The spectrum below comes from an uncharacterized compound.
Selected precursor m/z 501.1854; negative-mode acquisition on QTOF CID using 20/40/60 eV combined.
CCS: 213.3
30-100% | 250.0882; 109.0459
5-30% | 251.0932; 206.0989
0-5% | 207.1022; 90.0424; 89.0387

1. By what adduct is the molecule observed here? [2M-H]-
2. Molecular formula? C13H14FNO3
3. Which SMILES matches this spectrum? C(=O)(O)C1CCN(C(=O)c2ccc(C)cc2F)C1
